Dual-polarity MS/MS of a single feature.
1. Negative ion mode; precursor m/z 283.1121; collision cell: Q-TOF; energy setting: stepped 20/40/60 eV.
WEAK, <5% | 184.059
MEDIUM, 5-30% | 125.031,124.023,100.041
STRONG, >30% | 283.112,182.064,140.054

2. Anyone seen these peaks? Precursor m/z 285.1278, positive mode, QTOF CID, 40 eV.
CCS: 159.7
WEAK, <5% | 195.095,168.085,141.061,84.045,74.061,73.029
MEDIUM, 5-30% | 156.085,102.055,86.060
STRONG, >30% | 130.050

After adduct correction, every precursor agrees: 284.1194 from 283.1121 as [M-H]-; 284.1205 from 285.1278 as [M+H]+.
{"formula": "C13H20N2O3S", "fragments": "from the [M-H]- precursor, 182.064 C9H12NOS-, 140.054 C7H10NS-, 125.031 C6H7NS-, 124.023 C6H6NS-, 100.041 C4H6NO2-", "smiles": "CC(C)(C)c1csc(C2CN(CC(=O)O)CCO2)n1"}
